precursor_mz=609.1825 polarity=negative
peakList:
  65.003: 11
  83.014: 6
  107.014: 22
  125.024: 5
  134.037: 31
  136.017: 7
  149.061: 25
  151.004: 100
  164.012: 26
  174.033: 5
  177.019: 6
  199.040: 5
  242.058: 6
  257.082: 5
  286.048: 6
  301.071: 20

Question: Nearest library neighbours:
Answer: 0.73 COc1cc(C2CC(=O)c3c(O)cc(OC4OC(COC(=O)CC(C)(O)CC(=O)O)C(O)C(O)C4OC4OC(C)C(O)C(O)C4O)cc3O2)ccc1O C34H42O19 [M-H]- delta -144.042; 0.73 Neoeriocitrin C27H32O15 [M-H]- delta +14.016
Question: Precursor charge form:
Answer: [M-H]-
Question: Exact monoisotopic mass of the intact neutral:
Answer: 610.1898
Question: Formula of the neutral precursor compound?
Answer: C28H34O15
Question: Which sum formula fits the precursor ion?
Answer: C28H33O15-
Question: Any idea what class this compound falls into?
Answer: Phenylpropanoids and polyketides > Flavonoids > Flavonoid glycosides
Question: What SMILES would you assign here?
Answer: COc1cc(C2CC(=O)c3c(O)cc(OC4OC(CO)C(O)C(O)C4OC4OC(C)C(O)C(O)C4O)cc3O2)ccc1O
Question: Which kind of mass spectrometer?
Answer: Orbitrap ID-X
Question: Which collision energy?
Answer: NCE 60
